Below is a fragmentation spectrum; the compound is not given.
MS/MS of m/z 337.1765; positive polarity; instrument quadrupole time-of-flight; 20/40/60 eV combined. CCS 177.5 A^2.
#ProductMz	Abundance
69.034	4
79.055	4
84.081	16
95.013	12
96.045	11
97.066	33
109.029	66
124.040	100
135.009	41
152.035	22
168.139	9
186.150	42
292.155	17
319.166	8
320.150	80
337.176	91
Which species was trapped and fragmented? [M+H]+
Deduce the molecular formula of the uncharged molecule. C17H24N2O5
What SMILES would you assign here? CC1(C)CN(C(=O)c2ccoc2CC(N)=O)CC2(CCCOC2)O1
